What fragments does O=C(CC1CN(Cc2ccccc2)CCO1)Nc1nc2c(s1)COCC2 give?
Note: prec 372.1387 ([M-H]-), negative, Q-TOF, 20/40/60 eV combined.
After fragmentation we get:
S [30-100%]: m/z 125.0172 [C5H5N2S-], 342.1285 [C18H20N3O2S-], 372.1384 [C19H22N3O3S-]
M [5-30%]: m/z 150.9972 [C6H3N2OS-]
Collision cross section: 194.5
